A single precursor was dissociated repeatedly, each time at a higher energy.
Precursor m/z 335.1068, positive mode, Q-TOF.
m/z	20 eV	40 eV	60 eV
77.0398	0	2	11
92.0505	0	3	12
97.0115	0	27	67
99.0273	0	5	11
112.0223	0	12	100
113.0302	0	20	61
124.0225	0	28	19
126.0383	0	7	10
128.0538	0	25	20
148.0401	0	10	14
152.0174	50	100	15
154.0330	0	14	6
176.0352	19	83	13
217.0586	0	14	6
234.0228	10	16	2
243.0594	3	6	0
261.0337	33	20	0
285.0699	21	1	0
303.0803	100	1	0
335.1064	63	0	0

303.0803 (C15H15N2O3S+) dominates at low energy and 112.0223 (C5H6NS+) at high energy.
Ion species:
[M+H]+
Interpreted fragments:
303.0803 C15H15N2O3S+, 285.0699 C15H13N2O2S+, 261.0337 C12H9N2O3S+, 176.0352 C9H6NO3+, 154.0330 C7H8NOS+, 152.0174 C7H6NOS+, 148.0401 C8H6NO2+, 128.0538 C6H10NS+
Based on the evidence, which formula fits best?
C16H18N2O4S
Proposed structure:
COCc1cc(NC(=O)c2scnc2C(C)C)cc(C(=O)O)c1
